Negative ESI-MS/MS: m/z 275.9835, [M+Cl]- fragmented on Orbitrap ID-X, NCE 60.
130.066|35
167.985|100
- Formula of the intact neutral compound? C10H8ClNO4
- Assign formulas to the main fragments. 167.985 C7H3ClNO2-
- Canonical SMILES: O=C(O)CCn1c(=O)oc2cc(Cl)ccc21
